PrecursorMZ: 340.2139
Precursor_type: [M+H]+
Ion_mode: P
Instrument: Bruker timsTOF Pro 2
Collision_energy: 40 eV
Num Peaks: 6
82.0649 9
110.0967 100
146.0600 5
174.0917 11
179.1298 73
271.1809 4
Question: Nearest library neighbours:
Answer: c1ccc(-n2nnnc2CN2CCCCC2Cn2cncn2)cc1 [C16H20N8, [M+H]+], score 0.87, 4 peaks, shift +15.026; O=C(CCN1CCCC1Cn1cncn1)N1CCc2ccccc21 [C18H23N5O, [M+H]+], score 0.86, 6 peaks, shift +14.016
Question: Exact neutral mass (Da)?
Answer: 339.2059
Question: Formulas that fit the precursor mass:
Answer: C19H25N5O (+2.1 ppm), C15H33NO5S (-3.9 ppm), C16H29N5OS (-7.8 ppm); 21 CHNOPSFCl formulas within 10 ppm
Question: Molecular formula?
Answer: C19H25N5O
Question: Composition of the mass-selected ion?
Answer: C19H26N5O+
Question: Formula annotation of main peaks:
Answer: 179.1298 C9H15N4+, 174.0917 C11H12NO+, 146.0600 C9H8NO+, 110.0967 C7H12N+, 82.0649 C5H8N+
Question: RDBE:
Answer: 10
Question: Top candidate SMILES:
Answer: O=C(CCN1CCCCC1Cn1cncn1)N1CCc2ccccc21
